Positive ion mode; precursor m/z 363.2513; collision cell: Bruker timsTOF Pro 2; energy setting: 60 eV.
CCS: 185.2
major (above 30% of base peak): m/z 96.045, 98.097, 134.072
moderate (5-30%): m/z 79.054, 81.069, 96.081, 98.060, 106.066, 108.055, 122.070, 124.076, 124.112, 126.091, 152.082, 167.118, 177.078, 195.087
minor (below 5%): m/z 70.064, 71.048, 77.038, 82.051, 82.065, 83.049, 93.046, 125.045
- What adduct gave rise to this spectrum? [M+H]+
- What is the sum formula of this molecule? C18H30N6O2
- Which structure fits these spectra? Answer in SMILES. O=C(NCc1nnc(C2CCCO2)[nH]1)N1CCCC(N2CCCC2)CC1
